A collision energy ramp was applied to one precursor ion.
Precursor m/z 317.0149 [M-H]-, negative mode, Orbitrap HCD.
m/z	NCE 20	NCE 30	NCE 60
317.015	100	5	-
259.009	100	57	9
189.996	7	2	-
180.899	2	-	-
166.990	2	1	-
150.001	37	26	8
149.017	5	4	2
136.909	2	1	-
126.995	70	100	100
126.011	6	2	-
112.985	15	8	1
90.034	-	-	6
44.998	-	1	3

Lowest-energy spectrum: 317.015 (C15H10ClN2O2S-) on top. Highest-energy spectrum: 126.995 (C6H4ClO-) on top.
fragments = 126.995 C6H4ClO-
formula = C15H11ClN2O2S
smiles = O=C(COc1ccc(Cl)cc1)Nc1ccc2ncsc2c1
